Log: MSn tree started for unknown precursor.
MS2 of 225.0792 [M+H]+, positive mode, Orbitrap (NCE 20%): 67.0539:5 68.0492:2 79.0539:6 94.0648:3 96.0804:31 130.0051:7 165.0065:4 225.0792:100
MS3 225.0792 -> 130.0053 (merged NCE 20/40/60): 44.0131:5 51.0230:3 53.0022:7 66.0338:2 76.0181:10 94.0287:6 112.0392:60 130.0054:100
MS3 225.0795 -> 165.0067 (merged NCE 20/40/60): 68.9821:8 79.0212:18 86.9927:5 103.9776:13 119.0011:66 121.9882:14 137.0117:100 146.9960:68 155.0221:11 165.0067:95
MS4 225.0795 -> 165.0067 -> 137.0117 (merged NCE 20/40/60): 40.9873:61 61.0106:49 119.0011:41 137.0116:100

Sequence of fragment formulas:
C11H14ClN2O+ -(C6H9N)-> C5H5ClNO+
What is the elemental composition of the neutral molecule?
C11H13ClN2O
Give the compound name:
Ropanicant
Structure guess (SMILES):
Clc1ccc(OCC2CC3CC3N2)cn1
